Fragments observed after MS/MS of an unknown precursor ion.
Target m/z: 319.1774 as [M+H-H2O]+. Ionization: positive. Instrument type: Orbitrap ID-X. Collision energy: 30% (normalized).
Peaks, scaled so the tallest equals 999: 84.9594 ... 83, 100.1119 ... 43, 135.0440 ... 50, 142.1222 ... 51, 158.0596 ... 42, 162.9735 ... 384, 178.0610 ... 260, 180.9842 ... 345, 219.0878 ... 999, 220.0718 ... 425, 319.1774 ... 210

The [M+H-H2O]+ assignment implies a neutral mass of 319.1774 + 17.0033 = 336.1807 Da.
Neutral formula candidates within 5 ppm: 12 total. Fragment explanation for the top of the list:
C13H25FN4O5 -0.6 ppm, 4%
C14H29N2O5P -2.1 ppm, 4%
C16H24N4O4 +2.8 ppm, 70%
C14H26F2N4OS +3.4 ppm, 17%
C16H32O3S2 +4.2 ppm, 37%
Second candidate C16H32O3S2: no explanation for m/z 220.0718. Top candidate C16H24N4O4: C10H10N3O3+.
Record: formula C16H24N4O4; mass accuracy +2.8 ppm; RDBE 7; chosen by fragment support.
Fragment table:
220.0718 C10H10N3O3+, loss of C6H13N
219.0878 C10H11N4O2+, loss of C6H12O
178.0610 C8H8N3O2+, loss of C8H15NO
142.1222 C8H16NO+, loss of C8H7N3O2
100.1119 C6H14N+, loss of C10H9N3O3
For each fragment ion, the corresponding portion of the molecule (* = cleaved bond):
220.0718 *C(=O)CCc1c(C)[nH]c2cc(=O)[nH]n2c1=O
178.0610 *Cc1c(C)[nH]c2cc(=O)[nH]n2c1=O
100.1119 *CC(N*)C(C)CC
The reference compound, N(C(=O)CCc1c(C)[nH]c2cc(=O)[nH]n2c1=O)C(CO)C(C)CC, has the formula C16H24N4O4.
